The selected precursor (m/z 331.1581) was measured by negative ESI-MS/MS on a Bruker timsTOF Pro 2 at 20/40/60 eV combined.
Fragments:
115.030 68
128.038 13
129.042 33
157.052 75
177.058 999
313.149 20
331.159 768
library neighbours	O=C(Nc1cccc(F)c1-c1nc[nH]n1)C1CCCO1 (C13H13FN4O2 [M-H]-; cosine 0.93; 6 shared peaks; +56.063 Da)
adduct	[M-H]-
candidate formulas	C17H21FN4O2 (+1.6 ppm), C14H25ClF4N2 (+3.4 ppm), C16H26ClFN2O2 (-3.9 ppm), C13H17FN10 (+9.7 ppm); 40 CHNOPSFCl formulas within 10 ppm
formula	C17H21FN4O2
fragments	177.058 C8H6FN4-, 157.052 C8H5N4-
smiles	O=C(CCCC1CCOCC1)Nc1cccc(F)c1-c1nc[nH]n1
